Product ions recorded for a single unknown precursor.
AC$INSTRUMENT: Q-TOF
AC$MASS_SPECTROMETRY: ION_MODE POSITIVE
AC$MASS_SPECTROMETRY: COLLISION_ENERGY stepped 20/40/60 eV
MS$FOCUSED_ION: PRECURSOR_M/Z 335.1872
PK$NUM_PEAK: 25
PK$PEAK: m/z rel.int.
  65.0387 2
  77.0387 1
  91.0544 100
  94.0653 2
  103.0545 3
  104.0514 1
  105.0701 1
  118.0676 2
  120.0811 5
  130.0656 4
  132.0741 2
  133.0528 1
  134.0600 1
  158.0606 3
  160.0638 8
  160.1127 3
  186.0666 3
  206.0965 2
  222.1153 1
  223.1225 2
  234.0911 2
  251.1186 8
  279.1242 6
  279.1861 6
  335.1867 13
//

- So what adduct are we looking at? [M+H]+
- Parent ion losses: C4H8 (butene) to 279.1242
- State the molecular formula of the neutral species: C20H22N4O
- Propose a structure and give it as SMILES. CC(C)(C)c1ccc(NC(=O)c2cn(Cc3ccccc3)nn2)cc1
